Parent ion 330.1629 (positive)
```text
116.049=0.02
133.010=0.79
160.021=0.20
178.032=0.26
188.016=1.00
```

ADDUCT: [M+H]+
CANDIDATE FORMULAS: C18H23N3OS (-1.7 ppm), C13H23F4N3S (+2.3 ppm), C10H22ClF2N7O (+4.2 ppm); 19 CHNOPSFCl formulas within 5 ppm
FORMULA: C18H23N3OS
SMILES: CC(C)CN1CCN(C(=O)c2ccc(-c3cccs3)nc2)CC1
NAME: 1-(2-METHYLPROPYL)-4-[6-(THIOPHEN-2-YL)PYRIDINE-3-CARBONYL]PIPERAZINE
INSTRUMENT: Orbitrap ID-X
COLLISION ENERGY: NCE 60%
